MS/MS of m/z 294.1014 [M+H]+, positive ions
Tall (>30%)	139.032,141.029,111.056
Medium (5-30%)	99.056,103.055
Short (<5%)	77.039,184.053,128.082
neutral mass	293.0931
formula	C14H16ClN3O2
fragments	139.032 C8H8Cl+; 111.056 C5H7N2O+; 99.056 C4H7N2O+
name	2-(3-chloro-4-methylphenyl)-N-[2-(3-methyl-1,2,4-oxadiazol-5-yl)ethyl]acetamide
smiles	Cc1noc(CCNC(=O)Cc2ccc(C)c(Cl)c2)n1
instrument	Bruker timsTOF Pro 2
collision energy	40 eV
ccs	169.7
